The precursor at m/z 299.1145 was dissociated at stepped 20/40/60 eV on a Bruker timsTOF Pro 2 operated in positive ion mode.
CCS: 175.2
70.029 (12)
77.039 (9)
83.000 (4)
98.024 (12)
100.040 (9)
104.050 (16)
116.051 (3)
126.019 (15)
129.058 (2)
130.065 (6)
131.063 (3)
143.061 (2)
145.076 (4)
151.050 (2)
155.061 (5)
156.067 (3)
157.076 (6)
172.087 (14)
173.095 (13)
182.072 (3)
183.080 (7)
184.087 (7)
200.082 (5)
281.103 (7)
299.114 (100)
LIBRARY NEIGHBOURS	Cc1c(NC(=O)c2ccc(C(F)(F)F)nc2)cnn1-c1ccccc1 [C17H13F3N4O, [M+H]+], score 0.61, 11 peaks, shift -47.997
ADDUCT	[M+H]+
NEUTRAL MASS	298.1066
FORMULA	C15H14N4O3
FRAGMENTS	172.087 C10H10N3+; 126.019 C5H4NO3+; 98.024 C4H4NO2+; 77.039 C6H5+; 70.029 C3H4NO+
DIAGNOSTIC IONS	77.039 = phenyl
SMILES	COc1cc(C(=O)Nc2cn(-c3ccccc3)nc2C)on1
NAME	3-methoxy-N-(3-methyl-1-phenyl-1H-pyrazol-4-yl)-1,2-oxazole-5-carboxamide
